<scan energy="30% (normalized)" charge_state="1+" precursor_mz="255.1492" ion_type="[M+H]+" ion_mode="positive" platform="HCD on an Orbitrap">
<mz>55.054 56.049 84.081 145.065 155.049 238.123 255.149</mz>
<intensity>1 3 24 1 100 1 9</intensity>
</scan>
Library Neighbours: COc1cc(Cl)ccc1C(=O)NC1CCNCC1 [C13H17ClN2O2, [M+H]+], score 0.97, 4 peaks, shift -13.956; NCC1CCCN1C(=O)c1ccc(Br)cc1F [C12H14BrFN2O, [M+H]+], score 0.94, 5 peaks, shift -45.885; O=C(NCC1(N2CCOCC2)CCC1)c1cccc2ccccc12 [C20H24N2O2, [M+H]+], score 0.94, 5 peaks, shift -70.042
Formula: C16H18N2O
Smiles: O=C(NC1CCNCC1)c1ccc2ccccc2c1
